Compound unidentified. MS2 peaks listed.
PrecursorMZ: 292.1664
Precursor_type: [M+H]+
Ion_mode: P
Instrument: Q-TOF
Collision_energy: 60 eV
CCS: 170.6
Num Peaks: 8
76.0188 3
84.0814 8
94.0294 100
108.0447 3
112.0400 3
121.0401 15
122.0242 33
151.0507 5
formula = C15H21N3O3
groups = amide; lactam; pyridine
smiles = CC(C)Oc1ccc(C(=O)N2CCCNC(=O)C2C)nc1
